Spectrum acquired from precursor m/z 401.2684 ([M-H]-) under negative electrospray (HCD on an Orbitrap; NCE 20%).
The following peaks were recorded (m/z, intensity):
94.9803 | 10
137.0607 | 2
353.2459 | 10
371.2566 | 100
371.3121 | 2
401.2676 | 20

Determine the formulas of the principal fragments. 371.2566 C24H35O3-; 353.2459 C24H33O2-. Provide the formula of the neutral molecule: C25H38O4. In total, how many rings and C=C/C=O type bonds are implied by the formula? 7. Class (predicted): Organic oxygen compounds > Organooxygen compounds > Alcohols and polyols. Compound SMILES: C(O)C(C)C1=C(O)C(=O)C2(C)CC=C(C)CCC=C(C)CCC(O)C(C)=CCC12. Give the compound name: Terpestacin. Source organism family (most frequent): Apiosporaceae.
